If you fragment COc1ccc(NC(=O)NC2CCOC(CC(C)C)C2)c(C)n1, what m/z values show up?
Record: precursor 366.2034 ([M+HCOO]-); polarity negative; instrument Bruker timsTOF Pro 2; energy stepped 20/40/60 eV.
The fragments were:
strong (>30%): 122.049 137.072 320.198
Ion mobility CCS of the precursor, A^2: 195.2
